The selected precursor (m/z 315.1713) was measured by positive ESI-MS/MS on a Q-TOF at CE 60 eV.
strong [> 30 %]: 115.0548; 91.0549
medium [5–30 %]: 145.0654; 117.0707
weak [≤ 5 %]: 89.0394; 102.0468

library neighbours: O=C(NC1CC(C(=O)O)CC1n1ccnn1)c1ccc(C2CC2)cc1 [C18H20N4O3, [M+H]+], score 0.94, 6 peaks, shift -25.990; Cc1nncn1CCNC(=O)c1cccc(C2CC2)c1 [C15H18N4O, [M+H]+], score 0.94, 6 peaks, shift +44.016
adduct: [M+H]+
formula: C18H22N2O3
fragments: 145.0654 C10H9O+; 117.0707 C9H9+; 115.0548 C9H7+; 91.0549 C7H7+; 89.0394 C7H5+
groups: amide, benzene ring, pyrrolidine
smiles: NC(=O)C12CCOCC1CN(C(=O)c1cccc(C3CC3)c1)C2
